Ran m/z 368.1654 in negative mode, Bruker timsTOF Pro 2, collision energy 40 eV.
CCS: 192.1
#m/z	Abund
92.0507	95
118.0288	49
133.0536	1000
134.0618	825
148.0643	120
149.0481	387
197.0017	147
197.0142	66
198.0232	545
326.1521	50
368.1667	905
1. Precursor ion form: [M-H]-
2. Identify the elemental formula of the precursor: C17H26N3O4S-
3. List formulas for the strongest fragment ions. 198.0232 C8H8NO3S-, 134.0618 C8H8NO-, 133.0536 C8H7NO-
4. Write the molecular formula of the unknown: C17H27N3O4S
5. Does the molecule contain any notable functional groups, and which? amide; tertiary amine; sulfonamide; benzene ring; morpholine
6. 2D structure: CC(=O)Nc1ccc(S(=O)(=O)NCC(C(C)C)N2CCOCC2)cc1
